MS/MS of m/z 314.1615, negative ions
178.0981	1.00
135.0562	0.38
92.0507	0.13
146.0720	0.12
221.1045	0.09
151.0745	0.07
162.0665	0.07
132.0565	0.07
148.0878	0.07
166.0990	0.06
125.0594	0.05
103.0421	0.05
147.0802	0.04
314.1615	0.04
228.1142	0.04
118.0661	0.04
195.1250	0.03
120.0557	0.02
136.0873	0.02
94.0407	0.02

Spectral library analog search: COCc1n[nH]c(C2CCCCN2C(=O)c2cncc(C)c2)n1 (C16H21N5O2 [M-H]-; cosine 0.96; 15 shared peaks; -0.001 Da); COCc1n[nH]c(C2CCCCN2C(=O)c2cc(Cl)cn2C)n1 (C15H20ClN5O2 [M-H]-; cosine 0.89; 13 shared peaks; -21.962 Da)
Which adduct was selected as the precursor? [M-H]-
Elemental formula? C16H21N5O2
Q: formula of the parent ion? C16H20N5O2-
SMILES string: c1cc(C(=O)N2CCCCC2c2nc(COC)n[nH]2)cnc1C
Instrument: Bruker timsTOF Pro 2
Collision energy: 40 eV
CCS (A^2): 180.2
